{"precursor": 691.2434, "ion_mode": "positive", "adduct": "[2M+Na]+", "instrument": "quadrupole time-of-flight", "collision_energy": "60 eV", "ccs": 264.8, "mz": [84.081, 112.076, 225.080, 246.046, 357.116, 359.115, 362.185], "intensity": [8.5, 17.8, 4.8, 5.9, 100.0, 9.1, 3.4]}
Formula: C16H19FN4OS
Diagnostic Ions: 84.081 = tetrahydropyridinium (piperidine type)
Rdbe: 9
Smiles: CCn1c(SCN2CCCCC2=O)nnc1-c1ccc(F)cc1
